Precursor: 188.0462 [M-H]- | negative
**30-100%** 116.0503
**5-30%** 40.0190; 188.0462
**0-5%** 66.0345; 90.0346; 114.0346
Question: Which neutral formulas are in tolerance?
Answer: C6H11ClF3N (+1.4 ppm), C9H7N3O2 (-1.9 ppm)
Question: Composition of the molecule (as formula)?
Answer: C9H7N3O2
Question: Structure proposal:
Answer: OC(=O)c1ccc(-n2ccnn2)cc1
Question: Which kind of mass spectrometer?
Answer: Orbitrap ID-X, MSn scans merged into one pseudo-MS2
Question: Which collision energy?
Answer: stepped or merged NCE 20/30/40/60
